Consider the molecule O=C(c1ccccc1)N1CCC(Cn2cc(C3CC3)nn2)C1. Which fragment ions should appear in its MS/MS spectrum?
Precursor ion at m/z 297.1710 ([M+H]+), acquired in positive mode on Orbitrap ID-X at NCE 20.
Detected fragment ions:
94.0650[7] [C6H8N+]
96.0806[86] [C6H10N+]
105.0333[50] [C7H5O+]
129.1022[8]
174.0915[100] [C11H12NO+]
188.1071[8] [C12H14NO+]
297.1717[27] [C17H21N4O+]
